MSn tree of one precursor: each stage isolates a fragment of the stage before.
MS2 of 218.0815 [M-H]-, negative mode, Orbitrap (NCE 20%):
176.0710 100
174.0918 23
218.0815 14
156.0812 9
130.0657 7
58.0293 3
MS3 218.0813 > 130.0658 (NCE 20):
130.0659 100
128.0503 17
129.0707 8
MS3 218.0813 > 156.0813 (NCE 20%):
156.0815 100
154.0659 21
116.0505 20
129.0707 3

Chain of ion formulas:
C12H12NO3- -(C3H4O3)-> C9H8N-
C12H12NO3- -(CH2O3)-> C11H10N-
Q: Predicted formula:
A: C12H13NO3
Q: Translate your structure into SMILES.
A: CC(=O)N1Cc2ccccc2CC1C(=O)O
